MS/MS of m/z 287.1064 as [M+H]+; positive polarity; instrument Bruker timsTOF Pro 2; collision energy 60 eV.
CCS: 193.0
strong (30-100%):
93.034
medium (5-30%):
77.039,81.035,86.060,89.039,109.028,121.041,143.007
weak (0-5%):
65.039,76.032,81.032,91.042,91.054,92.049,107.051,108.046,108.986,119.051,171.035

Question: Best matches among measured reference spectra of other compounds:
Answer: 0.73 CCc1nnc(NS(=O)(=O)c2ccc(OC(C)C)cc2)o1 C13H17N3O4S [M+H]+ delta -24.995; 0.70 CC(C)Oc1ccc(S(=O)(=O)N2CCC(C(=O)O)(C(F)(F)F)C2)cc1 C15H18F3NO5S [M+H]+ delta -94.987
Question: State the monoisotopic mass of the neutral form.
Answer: 286.0987
Question: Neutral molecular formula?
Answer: C12H18N2O4S
Question: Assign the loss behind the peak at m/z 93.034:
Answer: C6H14N2O3S
Question: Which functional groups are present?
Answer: primary amine, sulfonamide, benzene ring, morpholine
Question: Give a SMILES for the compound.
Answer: NCCOc1ccc(S(=O)(=O)N2CCOCC2)cc1
